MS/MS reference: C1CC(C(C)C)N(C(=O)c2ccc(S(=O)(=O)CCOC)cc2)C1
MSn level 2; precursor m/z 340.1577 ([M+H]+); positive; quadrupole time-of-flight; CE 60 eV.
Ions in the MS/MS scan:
(75.023, 4) "C6H3+";
(76.031, 6) "C6H4+";
(77.039, 70) "C6H5+";
(92.026, 7) "C6H4O+";
(93.034, 31) "C6H5O+";
(103.018, 20) "C7H3O+";
(104.026, 26) "C7H4O+";
(105.034, 90) "C7H5O+";
(120.021, 5);
(121.029, 100);
(135.044, 12);
(145.090, 6) "C10H11N+"
Ion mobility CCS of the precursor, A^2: 183.3
